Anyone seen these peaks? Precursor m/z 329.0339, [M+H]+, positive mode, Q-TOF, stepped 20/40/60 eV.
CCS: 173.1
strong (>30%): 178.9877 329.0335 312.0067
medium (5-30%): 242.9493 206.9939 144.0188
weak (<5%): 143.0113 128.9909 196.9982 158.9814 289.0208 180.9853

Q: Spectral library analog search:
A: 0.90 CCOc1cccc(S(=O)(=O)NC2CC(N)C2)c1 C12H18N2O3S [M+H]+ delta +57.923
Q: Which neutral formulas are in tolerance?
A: C11H12ClF3N2O2S (+1.9 ppm), C20H9O3P (-7.0 ppm), C21H9ClO2 (-7.6 ppm), C10H4N10O2S (+8.2 ppm); 108 CHNOPSFCl formulas within 10 ppm
Q: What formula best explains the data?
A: C11H12ClF3N2O2S
Q: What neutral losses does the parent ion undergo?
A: H3N (ammonia) to 312.0067
Q: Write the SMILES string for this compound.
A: NC1CCN(S(=O)(=O)c2ccc(Cl)c(C(F)(F)F)c2)C1
Q: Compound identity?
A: (3R)-1-[4-chloro-3-(trifluoromethyl)benzenesulfonyl]pyrrolidin-3-amine
